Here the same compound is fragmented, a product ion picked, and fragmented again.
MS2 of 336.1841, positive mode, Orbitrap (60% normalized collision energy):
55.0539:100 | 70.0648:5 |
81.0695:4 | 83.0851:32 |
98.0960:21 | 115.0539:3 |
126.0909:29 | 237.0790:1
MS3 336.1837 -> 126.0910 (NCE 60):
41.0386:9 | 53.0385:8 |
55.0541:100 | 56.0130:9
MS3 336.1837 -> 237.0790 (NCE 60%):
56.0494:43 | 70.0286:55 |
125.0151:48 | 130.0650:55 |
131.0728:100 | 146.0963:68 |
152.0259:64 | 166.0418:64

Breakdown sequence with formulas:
C18H27ClN3O+ -(C11H15ClN2)-> C7H12NO+
C18H27ClN3O+ -(C6H13N)-> C12H14ClN2O+
Adduct: [M+H]+
Formula: C18H26ClN3O
Smiles: N1(c2ccc(C)c(Cl)c2)CCN(C(=O)N2CCCCCC2)CC1
